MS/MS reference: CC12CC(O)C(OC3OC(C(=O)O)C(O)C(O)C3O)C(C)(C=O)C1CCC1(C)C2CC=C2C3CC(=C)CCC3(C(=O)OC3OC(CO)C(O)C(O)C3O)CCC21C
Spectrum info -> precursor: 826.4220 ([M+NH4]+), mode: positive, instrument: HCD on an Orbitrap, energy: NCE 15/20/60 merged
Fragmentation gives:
{"peak_mz": [453.3008,471.3104,425.3059,105.0697,131.0853,407.2949,119.0854,173.1327,397.2738,159.1166,435.2893,145.1009],
 "i": [100,57,55,48,42,42,40,39,39,33,28,25],
 "annotation": ["C29H41O4+","C29H43O5+","C28H41O3+","C8H9+","C10H11+","C28H39O2+","C9H11+","C13H17+","C26H37O3+","C12H15+","C29H39O3+","C11H13+"]}
